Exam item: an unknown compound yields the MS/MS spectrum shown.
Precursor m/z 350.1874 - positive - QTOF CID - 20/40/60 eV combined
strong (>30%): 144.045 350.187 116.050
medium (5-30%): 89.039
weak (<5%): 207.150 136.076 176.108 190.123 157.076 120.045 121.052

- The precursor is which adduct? [M+H]+
- Molecular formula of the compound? C21H23N3O2
- SMILES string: c1(C(=O)NCC2CCN(c3ccccc3OC)C2)ccc2cc[nH]c2c1
